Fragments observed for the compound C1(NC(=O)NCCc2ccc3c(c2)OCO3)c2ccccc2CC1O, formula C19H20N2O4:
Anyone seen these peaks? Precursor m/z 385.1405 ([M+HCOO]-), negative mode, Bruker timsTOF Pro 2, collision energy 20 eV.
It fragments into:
339.1340|46% = C19H19N2O4-
321.1235|100% = C19H17N2O3-
174.0580|2% = C10H8NO2-
163.0865|3% = C9H11N2O-
130.0666|100% = C9H8N-
CCS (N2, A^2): 192.7
